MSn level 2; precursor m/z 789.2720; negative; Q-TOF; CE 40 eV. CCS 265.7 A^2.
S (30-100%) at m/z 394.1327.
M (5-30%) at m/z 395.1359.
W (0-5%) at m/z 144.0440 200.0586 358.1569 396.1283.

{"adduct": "[2M-H]-", "formula": "C22H22ClN3O2", "precursor_ion": "C44H43Cl2N6O4-", "smiles": "c1cccc2c(=O)[nH]c(C(=O)NCC(c3ccccc3Cl)N3CCCC3)cc12"}
